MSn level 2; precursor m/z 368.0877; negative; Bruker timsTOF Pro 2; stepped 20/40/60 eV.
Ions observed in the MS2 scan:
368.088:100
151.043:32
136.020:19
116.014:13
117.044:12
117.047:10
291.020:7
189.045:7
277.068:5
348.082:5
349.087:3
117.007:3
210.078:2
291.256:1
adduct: [M-H]-
formula: C19H16FN3O2S
groups: amide; benzene ring; thiazole; aryl fluoride
name: 5-acetamido-2-fluoro-N-(4-methyl-1,3-thiazol-2-yl)-N-phenylbenzamide
smiles: CC(=O)Nc1ccc(F)c(C(=O)N(c2ccccc2)c2nc(C)cs2)c1
